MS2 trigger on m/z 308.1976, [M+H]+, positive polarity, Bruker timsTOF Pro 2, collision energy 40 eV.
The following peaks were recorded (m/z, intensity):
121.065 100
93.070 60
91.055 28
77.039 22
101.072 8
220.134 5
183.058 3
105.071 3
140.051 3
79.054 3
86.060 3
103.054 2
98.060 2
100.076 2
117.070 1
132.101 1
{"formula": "C16H25N3O3", "rdbe": "6", "smiles": "CN(CC(N)=O)CC1CN(Cc2ccc(CO)cc2)CCO1"}
